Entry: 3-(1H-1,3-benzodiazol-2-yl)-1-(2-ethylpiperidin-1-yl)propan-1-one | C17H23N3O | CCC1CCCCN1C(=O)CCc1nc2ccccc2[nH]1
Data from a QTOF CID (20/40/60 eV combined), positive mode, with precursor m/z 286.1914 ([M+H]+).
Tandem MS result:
m=77.0384 h=3
m=92.0494 h=7
m=104.0496 h=7
m=114.1279 h=31
m=119.0608 h=2
m=131.0607 h=79
m=145.0765 h=27
m=173.0715 h=100
m=286.1918 h=53
CCS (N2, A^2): 172.0
